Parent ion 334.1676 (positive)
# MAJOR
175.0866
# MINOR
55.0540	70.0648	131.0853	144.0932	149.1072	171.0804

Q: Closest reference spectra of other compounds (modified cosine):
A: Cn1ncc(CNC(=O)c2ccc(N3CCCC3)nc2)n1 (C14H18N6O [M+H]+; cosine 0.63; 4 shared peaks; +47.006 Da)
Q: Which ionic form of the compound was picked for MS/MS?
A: [M+H]+
Q: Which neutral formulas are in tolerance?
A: C17H24N3O2P (-0.9 ppm), C11H23F4N5S (-2.1 ppm), C10H26Cl2FN7 (-2.3 ppm), C19H19N5O (+4.1 ppm); 17 CHNOPSFCl formulas within 5 ppm
Q: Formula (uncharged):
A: C19H19N5O
Q: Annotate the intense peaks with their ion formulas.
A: 175.0866 C10H11N2O+; 70.0648 C4H8N+
Q: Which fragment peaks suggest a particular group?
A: 70.0648 = pyrrolinium (proline/pyrrolidine immonium)
Q: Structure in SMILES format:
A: O=C(Nc1cccc(-c2ccn[nH]2)c1)c1ccc(N2CCCC2)nc1
Q: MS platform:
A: Orbitrap ID-X
Q: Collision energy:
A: NCE 45
